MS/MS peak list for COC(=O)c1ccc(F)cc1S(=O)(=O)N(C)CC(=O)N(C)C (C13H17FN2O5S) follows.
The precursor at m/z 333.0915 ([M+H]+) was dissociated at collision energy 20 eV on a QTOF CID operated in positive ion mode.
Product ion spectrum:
# Product m/z | relative abundance | Annotation
301.0661 | 100 | C12H14FN2O4S+
216.9972 | 93 | C8H6FO4S+
230.0290 | 82 | C9H9FNO3S+
333.0921 | 5 | C13H18FN2O5S+
153.0358 | 2 | 
CCS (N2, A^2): 166.5
